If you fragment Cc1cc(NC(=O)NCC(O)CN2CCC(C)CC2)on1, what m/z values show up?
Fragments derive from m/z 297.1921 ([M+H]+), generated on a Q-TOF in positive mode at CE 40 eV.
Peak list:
[
82.029=2;
96.082=3;
99.056=2;
100.113=4;
110.097=7;
112.113=29;
113.072=2;
117.067=3;
125.121=3;
126.129=16;
138.129=35;
156.139=9;
181.135=27;
199.145=100
]
